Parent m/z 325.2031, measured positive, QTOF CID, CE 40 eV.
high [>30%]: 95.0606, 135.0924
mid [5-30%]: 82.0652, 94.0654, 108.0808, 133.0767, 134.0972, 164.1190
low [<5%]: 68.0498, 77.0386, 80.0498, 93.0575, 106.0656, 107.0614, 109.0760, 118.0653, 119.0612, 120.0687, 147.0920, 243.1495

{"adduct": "[M+H]+", "formula": "C19H24N4O", "groups": "amide; tertiary amine; benzene ring; pyrrolidine; pyrazole", "smiles": "Cn1cc(C2CCCN2CC(=O)N2CCCc3ccccc32)cn1"}
